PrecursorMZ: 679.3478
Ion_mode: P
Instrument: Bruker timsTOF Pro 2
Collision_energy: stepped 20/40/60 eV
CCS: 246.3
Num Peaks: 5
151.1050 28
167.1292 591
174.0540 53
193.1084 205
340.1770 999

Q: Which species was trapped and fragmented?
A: [2M+H]+
Q: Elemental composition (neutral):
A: C18H21N5O2
Q: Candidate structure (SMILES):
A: COc1ccc2[nH]c(C(=O)N3CCC(c4nncn4C)CC3)cc2c1
Q: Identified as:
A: 5-methoxy-2-[4-(4-methyl-4H-1,2,4-triazol-3-yl)piperidine-1-carbonyl]-1H-indole
